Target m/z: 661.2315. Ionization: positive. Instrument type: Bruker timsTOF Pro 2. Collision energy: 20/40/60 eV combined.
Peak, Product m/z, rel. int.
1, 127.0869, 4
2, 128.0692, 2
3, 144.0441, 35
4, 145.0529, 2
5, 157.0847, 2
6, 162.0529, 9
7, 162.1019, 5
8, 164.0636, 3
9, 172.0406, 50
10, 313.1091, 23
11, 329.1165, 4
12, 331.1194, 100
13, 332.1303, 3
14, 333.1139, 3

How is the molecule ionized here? [2M+H]+
Which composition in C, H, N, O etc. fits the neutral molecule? C19H14N4O2
SMILES: O=C(Nc1cccc(-c2ccn[nH]2)c1)c1cc2ccccc2c(=O)[nH]1
